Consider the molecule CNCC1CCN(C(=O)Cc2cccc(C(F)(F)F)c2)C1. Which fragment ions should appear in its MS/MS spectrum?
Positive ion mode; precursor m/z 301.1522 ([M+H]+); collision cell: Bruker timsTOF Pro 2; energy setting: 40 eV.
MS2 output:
**MAJOR, >30%** 84.0819 [C5H10N+] / 159.0422 [C8H6F3+]
**MODERATE, 5-30%** 115.1238 [C6H15N2+]
**MINOR, <5%** 82.0661 [C5H8N+] / 109.0457 / 141.0518 / 149.0404 [C9H6FO+]
CCS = 160.4
